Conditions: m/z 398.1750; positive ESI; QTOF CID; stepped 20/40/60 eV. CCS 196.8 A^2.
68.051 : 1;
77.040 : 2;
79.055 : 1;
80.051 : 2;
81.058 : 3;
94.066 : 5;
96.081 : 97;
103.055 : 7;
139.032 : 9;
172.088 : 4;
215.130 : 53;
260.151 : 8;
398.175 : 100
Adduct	[M+H]+
Candidate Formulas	C12H26F3N3O8 (+1.3 ppm), C21H24ClN5O (+2.0 ppm), C13H22F3N7O4 (-2.0 ppm), C10H26ClF2N7O5 (+6.4 ppm), C12H27ClF3N5O4 (-6.7 ppm); 100 CHNOPSFCl formulas within 10 ppm
Formula	C21H24ClN5O
Fragments	260.151 C13H18N5O+, 215.130 C12H15N4+, 139.032 C8H8Cl+, 103.055 C8H7+, 96.081 C6H10N+, 94.066 C6H8N+
Smiles	C1CN(CC(=O)NC(C)c2ccccc2Cl)CCC1c1nnc2ccccn12
